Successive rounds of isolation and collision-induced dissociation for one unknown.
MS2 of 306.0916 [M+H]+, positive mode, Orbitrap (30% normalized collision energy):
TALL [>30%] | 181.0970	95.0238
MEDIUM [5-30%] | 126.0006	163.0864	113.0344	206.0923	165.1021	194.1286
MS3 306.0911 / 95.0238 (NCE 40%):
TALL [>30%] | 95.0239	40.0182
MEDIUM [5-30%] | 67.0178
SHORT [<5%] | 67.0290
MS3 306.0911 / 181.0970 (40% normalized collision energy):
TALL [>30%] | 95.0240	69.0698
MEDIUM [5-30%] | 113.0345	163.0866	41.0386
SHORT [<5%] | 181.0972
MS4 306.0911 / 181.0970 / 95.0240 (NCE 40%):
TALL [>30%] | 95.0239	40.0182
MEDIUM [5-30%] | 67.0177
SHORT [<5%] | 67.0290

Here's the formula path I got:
C14H16N3O3S+, minus C10H13NO2S gives C4H3N2O+
- Elemental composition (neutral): C14H15N3O3S
- Annotation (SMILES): O=C(O)c1csc(NC(=O)c2ccn(C3CCCC3)n2)c1
